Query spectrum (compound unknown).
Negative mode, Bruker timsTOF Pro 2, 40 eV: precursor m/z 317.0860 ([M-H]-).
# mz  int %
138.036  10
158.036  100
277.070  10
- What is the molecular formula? C15H12F2N4O2
- Identity: 6-(2,2-difluoroethoxy)-N-(1H-indazol-7-yl)pyridine-2-carboxamide
- What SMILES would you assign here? O=C(Nc1cccc2cn[nH]c12)c1cccc(OCC(F)F)n1
